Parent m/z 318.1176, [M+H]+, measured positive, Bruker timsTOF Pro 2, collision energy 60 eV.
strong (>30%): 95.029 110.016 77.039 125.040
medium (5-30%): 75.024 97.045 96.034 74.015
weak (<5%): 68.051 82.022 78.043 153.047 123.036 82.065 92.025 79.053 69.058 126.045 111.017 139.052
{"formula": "C14H20FNO4S", "smiles": "COc1cc(S(=O)(=O)N2CCCC(OC)CC2)ccc1F", "name": "1-(4-fluoro-3-methoxybenzenesulfonyl)-4-methoxyazepane"}
